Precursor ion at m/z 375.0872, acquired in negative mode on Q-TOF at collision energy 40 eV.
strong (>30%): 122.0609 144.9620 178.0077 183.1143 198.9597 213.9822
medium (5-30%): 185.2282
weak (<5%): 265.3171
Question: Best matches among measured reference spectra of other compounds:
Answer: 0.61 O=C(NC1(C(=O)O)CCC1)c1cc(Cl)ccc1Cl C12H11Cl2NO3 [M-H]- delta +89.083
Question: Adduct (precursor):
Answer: [M+HCOO]-
Question: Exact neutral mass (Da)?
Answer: 330.0902
Question: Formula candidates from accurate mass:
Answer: C9H15ClN10S (-0.1 ppm), C15H20Cl2N2O2 (-3.6 ppm), C11H15FN6O3S (-6.2 ppm), C9H12ClFN10O (+6.6 ppm), C10H20Cl2N4O4 (+8.6 ppm); 81 CHNOPSFCl formulas within 10 ppm
Question: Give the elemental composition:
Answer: C15H20Cl2N2O2
Question: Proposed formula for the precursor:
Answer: C16H21Cl2N2O4-
Question: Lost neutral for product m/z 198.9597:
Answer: C8H18NO3
Question: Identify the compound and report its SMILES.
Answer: CC(NC(=O)N1CCCC(CO)C1)c1ccc(Cl)cc1Cl
